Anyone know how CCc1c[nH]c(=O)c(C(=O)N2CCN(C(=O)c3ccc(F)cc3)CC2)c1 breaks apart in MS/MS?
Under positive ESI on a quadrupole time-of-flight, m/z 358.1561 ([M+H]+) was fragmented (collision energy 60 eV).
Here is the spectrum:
above 30% of base peak: 94.0659; 95.0299; 122.0606; 123.0245; 150.0556. 5-30%: 67.0552; 77.0399; 94.0293.
